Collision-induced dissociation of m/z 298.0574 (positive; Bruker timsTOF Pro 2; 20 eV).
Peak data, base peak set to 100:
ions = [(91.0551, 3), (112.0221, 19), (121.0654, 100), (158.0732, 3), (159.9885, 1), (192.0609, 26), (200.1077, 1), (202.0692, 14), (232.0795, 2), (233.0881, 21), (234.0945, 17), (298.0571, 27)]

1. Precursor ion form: [M+H]+
2. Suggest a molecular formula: C13H15NO3S2
3. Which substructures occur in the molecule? methoxy; benzene ring; thiazole
4. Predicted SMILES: COc1cccc(CS(=O)(=O)Cc2csc(C)n2)c1
